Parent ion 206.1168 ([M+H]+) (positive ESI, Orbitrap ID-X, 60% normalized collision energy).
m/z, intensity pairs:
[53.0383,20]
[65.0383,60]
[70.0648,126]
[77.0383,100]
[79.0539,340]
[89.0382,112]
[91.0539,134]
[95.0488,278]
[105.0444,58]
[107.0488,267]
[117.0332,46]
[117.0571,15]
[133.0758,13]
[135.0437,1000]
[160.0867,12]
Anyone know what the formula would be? C12H15NO2. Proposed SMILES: O=C(O)c1cccc(CN2CCCC2)c1.
